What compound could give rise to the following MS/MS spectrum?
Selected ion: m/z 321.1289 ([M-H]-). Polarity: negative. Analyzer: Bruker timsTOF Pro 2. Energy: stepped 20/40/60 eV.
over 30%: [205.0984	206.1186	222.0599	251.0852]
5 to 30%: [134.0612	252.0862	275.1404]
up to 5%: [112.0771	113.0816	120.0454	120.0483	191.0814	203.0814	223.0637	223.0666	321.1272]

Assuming [M-H]-, subtracting the adduct gives 321.1289 + 1.0073 = 322.1362 Da for the neutral.
Mass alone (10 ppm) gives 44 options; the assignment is C16H22N2O3S, error +3.3 ppm, RDBE 7.
Annotated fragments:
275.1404 C15H19N2O3-, loss of CH2S
251.0852 C12H15N2O2S-, loss of C4H6O
222.0599 C11H12NO2S-, loss of C5H9NO
205.0984 C11H13N2O2-, loss of C5H8OS
203.0814 C11H11N2O2-, loss of C5H10OS
134.0612 C8H8NO-, loss of C8H13NO2S
120.0454 C7H6NO-, loss of C9H15NO2S
112.0771 C6H10NO-, loss of C10H11NO2S
Assign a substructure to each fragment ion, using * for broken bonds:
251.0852 *N1CSCC1C(=O)NCc1cccc(OC)c1
222.0599 *SCC(*)C(=O)NCc1cccc(OC)c1
134.0612 *NCc1cccc(OC)c1
120.0454 *NCc1cccc(O*)c1
Structure: CCCC(=O)N1CSCC1C(=O)NCc1cccc(OC)c1 (C16H22N2O3S).
